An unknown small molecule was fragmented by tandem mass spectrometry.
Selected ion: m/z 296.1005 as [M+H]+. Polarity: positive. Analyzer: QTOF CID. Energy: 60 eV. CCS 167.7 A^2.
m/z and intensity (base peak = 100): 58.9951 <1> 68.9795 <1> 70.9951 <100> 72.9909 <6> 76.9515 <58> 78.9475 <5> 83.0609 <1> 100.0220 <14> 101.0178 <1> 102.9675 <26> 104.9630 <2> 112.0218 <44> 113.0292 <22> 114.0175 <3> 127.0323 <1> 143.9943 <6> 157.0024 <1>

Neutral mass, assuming [M+H]+: 296.1005 - 1.0073 = 295.0932 Da.
At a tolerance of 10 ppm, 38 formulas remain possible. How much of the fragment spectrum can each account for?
C9H18FN5OS2 -1.5 ppm, 94%
C12H17N5S2 +2.3 ppm, 94%
C11H22ClN3S2 -3.9 ppm, 94%
Parsimony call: C12H17N5S2 (+2.3 ppm, RDBE 7) beats C11H22ClN3S2, which covers the fragments equally but needs more heteroatom kinds.
Fragment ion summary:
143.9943 C5H6NS2+, loss of C7H12N4
113.0292 C5H7NS+, loss of C7H11N4S
112.0218 C5H6NS+, loss of C7H12N4S
100.0220 C4H6NS+, loss of C8H12N4S
Structural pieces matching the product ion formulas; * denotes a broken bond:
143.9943 *SCc1csc(C)n1
113.0292 *Cc1csc(C)n1
112.0218 *Cc1csc(C)n1
100.0220 *c1csc(C)n1
Result: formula C12H17N5S2, SMILES C1CCCCC1n1nnnc1SCc1csc(C)n1
